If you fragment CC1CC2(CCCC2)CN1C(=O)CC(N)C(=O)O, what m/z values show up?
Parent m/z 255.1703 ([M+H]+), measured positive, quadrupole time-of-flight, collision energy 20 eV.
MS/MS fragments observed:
s (above 30% of base peak): 166.1234 [C10H16NO+], 209.1656 [C12H21N2O+], 255.1710 [C13H23N2O3+]. m (5-30%): 140.1442 [C9H18N+], 238.1446 [C13H20NO3+]. w (below 5%): 81.0709 [C6H9+], 123.1176 [C9H15+], 138.1284 [C9H16N+].
Ion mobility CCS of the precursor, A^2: 160.6
